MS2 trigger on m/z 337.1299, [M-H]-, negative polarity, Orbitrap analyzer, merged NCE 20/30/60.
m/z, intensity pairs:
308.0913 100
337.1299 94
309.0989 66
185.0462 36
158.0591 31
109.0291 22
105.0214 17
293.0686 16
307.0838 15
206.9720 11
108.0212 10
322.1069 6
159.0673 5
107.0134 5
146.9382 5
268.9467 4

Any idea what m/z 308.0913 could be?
C16H12N4O3-
Which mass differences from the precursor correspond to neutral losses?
C2H4 (ethylene) to 309.0989
Empirical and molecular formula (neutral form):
C18H18N4O3
Translate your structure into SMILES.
CCOc1ccc(C(=O)Nc2cccc(-c3ncn[nH]3)c2)cc1OC
